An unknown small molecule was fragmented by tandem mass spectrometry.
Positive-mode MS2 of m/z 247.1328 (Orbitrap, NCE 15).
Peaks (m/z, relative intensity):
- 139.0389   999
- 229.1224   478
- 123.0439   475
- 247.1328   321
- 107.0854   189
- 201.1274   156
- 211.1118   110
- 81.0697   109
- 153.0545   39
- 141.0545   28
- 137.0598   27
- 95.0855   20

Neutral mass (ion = [M+H]+): 247.1328 - 1.0073 = 246.1255 Da.
Only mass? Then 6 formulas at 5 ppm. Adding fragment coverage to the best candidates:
C15H18O3 -0.3 ppm, 96%
C13H20F2S +0.6 ppm, 53%
C8H18N6OS -3.1 ppm, 30%
C9H19N4O2P +3.9 ppm, 31%
C15H18O3 explains m/z 229.1224 as C15H17O2+, a fragment for which C13H20F2S has no subformula.
Record: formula C15H18O3; mass accuracy -0.3 ppm; RDBE 7; chosen by fragment support.
Given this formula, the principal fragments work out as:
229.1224 C15H17O2+, loss of water (H2O)
211.1118 C15H15O+, loss of two waters (H4O2)
201.1274 C14H17O+, loss of CH2O2
Record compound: Zederone [C15H18O3] CC1=CCCC2(C)OC2C(=O)c2c(C)coc2C1
Heads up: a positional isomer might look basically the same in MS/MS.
